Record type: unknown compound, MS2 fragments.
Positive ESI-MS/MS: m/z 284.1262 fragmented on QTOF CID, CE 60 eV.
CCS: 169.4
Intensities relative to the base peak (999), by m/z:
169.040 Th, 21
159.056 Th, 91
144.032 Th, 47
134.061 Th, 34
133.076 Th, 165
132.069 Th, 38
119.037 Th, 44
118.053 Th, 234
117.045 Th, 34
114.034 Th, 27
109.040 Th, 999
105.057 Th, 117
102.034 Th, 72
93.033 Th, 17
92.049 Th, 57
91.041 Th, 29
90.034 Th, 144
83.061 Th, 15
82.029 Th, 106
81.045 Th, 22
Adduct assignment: [M+H]+
Formula, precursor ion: C13H14N7O+
Main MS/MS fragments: 109.040 C5H5N2O+; 102.034 C7H4N+; 90.034 C6H4N+
Identify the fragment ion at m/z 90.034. C6H4N+
Q: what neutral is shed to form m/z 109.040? C8H9N5
Molecular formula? C13H13N7O
Note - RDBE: 11
Which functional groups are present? amide, benzene ring, pyrazole
Structure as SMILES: Cn1cc(C(=O)Nc2cccc(-c3nnnn3C)c2)cn1
Name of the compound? 1-methyl-N-[3-(1-methyl-1H-1,2,3,4-tetrazol-5-yl)phenyl]-1H-pyrazole-4-carboxamide
